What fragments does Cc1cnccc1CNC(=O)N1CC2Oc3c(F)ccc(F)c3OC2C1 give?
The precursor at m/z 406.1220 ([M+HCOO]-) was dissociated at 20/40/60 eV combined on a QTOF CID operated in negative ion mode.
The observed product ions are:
97.0097   3 / 144.0001   4 / 145.0109   100 / 147.0562   4 / 360.1210   11
